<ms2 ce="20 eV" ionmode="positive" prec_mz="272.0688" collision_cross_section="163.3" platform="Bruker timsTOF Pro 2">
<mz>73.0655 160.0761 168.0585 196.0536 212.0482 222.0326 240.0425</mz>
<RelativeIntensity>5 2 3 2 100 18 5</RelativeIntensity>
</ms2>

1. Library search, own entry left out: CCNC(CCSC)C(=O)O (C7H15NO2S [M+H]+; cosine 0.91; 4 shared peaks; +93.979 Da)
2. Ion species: [M+H]+
3. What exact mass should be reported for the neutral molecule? 271.0611
4. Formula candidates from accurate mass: C11H6FN7O (-1.0 ppm), C12H14ClNO4 (+1.4 ppm), C10H16ClF2NOS (+2.2 ppm), C16H8F3N (+2.4 ppm), C9H11FN5O2P (-7.1 ppm); 30 CHNOPSFCl formulas within 10 ppm
5. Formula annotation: C12H14ClNO4
6. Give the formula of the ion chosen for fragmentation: C12H15ClNO4+
7. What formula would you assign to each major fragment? 240.0425 C11H11ClNO3+, 222.0326 C11H9ClNO2+, 212.0482 C10H11ClNO2+, 73.0655 C4H9O+
8. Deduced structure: COC(C)(C)C(=O)Nc1ccc(Cl)c(C(=O)O)c1
